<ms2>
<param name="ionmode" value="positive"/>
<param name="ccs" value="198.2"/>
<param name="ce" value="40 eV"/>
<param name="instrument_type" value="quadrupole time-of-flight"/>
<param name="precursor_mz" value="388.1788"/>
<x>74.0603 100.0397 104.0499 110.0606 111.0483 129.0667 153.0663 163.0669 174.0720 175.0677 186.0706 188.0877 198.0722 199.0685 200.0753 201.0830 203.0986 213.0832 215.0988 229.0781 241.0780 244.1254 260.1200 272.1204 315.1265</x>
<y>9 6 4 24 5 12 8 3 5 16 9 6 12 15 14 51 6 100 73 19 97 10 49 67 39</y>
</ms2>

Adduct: [M+H]+
Formula: C19H22FN5O3
Fragments: 241.0780 C14H10FN2O+, 215.0988 C13H12FN2+, 213.0832 C13H10FN2+
Rdbe: 11
Smiles: CN1C(=O)CC(CNC(=O)N2CCCO2)C1c1cnn(-c2ccc(F)cc2)c1
